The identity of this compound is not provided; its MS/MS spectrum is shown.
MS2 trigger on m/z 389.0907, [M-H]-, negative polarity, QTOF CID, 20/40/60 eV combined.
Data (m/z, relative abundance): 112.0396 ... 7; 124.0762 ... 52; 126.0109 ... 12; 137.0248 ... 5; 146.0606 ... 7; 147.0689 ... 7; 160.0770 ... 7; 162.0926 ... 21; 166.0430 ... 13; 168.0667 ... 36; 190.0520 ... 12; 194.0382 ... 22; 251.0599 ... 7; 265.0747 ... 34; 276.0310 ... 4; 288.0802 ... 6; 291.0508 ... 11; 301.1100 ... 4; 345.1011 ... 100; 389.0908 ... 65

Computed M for [M-H]-: 389.0907 + 1.0073 = 390.0980
Formula: C19H19ClN2O5, -0.7 ppm, RDBE 11 (one of 175 candidates at 10 ppm).
Which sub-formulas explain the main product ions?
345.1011 C18H18ClN2O3-, loss of carbon dioxide (CO2)
265.0747 C13H14ClN2O2-, loss of C6H4O3
194.0382 C10H9ClNO-, loss of C9H9NO4
168.0667 C8H10NO3-, loss of C11H8ClNO2
166.0430 C9H9ClN-, loss of C10H9NO5
162.0926 C10H12NO-, loss of C9H6ClNO4
124.0762 C7H10NO-, loss of C12H8ClNO4
Matched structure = 5-({1-[1-(4-chlorophenyl)-2-oxopyrrolidin-3-yl]-N-methylformamido}methyl)-2-methylfuran-3-carboxylic acid, C19H19ClN2O5, Cc1oc(CN(C)C(=O)C2CCN(c3ccc(Cl)cc3)C2=O)cc1C(=O)O
